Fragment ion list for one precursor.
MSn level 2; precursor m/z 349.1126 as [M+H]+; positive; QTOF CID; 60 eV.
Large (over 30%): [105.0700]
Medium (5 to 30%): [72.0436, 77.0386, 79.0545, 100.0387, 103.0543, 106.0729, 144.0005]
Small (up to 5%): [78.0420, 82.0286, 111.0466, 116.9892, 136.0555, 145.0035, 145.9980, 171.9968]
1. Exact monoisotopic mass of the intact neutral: 348.1041
2. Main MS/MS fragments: 105.0700 C8H9+; 79.0545 C6H7+; 77.0386 C6H5+
3. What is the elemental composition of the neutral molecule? C18H18ClFN2O2
4. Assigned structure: CC(NC(=O)CCC(=O)Nc1cccc(Cl)c1F)c1ccccc1
